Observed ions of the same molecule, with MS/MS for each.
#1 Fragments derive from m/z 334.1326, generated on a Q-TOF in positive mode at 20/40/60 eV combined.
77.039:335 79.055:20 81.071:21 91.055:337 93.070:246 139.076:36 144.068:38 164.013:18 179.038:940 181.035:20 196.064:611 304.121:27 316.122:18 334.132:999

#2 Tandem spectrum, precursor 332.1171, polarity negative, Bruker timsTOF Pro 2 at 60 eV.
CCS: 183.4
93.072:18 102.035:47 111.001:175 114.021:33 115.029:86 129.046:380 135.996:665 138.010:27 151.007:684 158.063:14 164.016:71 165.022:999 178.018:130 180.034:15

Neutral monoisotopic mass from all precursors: 333.1253 from 334.1326 as [M+H]+; 333.1244 from 332.1171 as [M-H]-.
{"formula": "C17H20ClN3O2", "fragments": "from the [M-H]- precursor, 178.018 C8H5ClN3-, 165.022 C8H6ClN2-, 151.007 C7H4ClN2-, 135.996 C7H3ClN-, 129.046 C8H5N2-", "smiles": "C1C(C(=O)NCc2nc3cc(Cl)ccc3n2C)C12CCOCC2"}
